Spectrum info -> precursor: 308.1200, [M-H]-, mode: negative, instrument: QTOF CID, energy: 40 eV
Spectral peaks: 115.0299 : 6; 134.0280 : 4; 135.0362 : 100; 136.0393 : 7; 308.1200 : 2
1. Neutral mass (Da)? 309.1277
2. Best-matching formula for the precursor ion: C18H15FN3O-
3. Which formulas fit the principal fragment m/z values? 135.0362 C7H4FN2-; 134.0280 C7H3FN2-; 115.0299 C7H3N2-
4. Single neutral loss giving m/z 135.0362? C11H11NO
5. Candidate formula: C18H16FN3O
6. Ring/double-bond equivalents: 12
7. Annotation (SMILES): O=C(c1c(F)ccc2[nH]cnc12)N1CCC(c2ccccc2)C1
